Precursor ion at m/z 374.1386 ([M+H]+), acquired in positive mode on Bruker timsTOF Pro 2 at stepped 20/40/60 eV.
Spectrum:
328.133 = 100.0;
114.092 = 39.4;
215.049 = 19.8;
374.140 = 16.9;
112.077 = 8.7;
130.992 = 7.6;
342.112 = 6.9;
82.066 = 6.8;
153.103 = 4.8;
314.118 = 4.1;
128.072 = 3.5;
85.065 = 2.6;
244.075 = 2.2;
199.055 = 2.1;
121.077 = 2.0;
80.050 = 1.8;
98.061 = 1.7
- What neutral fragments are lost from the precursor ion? CH2O2 (formic acid (or H2O + CO)) to 328.133
- From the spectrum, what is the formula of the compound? C15H23N3O6S
- Enter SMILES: COCC1(C(=O)O)CCCN1S(=O)(=O)c1cnn(C2CCOCC2)c1
- Annotated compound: 2-(methoxymethyl)-1-{[1-(oxan-4-yl)-1H-pyrazol-4-yl]sulfonyl}pyrrolidine-2-carboxylic acid
